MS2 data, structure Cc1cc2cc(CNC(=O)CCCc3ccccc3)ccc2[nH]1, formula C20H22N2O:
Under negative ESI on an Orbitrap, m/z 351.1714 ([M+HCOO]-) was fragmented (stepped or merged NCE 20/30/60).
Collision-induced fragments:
44.9976	87
58.0292	35	C2H4NO-
162.0914	64
305.1650	100	C20H21N2O-
